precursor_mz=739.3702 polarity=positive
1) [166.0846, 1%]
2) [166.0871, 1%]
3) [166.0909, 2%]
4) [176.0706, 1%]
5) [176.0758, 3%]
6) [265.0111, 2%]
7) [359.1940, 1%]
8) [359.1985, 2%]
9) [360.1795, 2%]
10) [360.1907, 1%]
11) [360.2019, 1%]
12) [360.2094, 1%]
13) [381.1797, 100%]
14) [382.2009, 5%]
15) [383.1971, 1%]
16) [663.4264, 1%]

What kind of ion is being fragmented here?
[2M+Na]+
What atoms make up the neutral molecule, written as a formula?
C20H26N2O4
What's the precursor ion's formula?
C40H52N4NaO8+
Determine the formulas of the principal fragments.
381.1797 C20H26N2NaO4+
Can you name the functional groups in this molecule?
amide; benzene ring
Putative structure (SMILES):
O=C(NCCC1CC2CCC1C2)C(=O)Nc1ccc2c(c1)OCCCO2
What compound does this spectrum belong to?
N-(2-{bicyclo[2.2.1]heptan-2-yl}ethyl)-N'-(3,4-dihydro-2H-1,5-benzodioxepin-7-yl)ethanediamide
MS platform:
Bruker timsTOF Pro 2
Collision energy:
60 eV
Collision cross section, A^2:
284.0
